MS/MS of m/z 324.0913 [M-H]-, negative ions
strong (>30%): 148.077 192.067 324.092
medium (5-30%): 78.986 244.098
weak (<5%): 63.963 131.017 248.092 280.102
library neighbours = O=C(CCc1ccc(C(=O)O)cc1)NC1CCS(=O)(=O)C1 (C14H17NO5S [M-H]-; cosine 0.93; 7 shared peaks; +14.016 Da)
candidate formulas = C15H19NO5S (+0.6 ppm), C17H21Cl2NO (-4.4 ppm), C11H20F5NS2 (+8.7 ppm), C21H12FN3 (-9.1 ppm); 58 CHNOPSFCl formulas within 10 ppm
formula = C15H19NO5S
precursor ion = C15H18NO5S-
fragments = 244.098 C14H14NO3-; 192.067 C10H10NO3-; 148.077 C9H10NO-; 131.017 C5H7O2S-; 78.986 CH3O2S-; 63.963 O2S-
smiles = c1(CCC(=O)NC2(C)CCS(=O)(=O)C2)ccc(C(=O)O)cc1
instrument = Bruker timsTOF Pro 2
collision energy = 20/40/60 eV combined
ccs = 175.5
